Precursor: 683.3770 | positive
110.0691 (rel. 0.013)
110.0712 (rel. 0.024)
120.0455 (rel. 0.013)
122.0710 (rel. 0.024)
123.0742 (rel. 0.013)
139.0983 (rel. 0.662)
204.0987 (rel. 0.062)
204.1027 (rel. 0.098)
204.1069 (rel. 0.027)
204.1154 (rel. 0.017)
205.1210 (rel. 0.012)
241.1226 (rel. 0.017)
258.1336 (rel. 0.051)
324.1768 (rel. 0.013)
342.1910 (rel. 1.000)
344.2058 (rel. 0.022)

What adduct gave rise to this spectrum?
[2M+H]+
Write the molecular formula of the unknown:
C18H23N5O2
Predicted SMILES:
CC(C)(C)C(=O)Nc1ccccc1C(=O)NCc1nncn1C1CC1
Which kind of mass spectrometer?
Bruker timsTOF Pro 2
Collision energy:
stepped 20/40/60 eV
CCS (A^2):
243.4
